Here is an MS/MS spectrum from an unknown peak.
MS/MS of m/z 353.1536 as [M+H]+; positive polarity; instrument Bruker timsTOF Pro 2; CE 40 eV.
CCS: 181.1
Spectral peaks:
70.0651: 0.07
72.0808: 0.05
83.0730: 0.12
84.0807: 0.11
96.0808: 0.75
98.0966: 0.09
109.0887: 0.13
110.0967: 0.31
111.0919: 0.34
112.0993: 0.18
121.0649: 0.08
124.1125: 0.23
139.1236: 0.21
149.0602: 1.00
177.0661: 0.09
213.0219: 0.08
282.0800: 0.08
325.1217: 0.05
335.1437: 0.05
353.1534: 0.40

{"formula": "C17H24N2O4S", "smiles": "Cc1cc(C(=O)O)cc(S(=O)(=O)N2CCC(N3CCCC3)C2)c1C", "name": "3-{[1,3'-bipyrrolidine]-1'-sulfonyl}-4,5-dimethylbenzoic acid"}
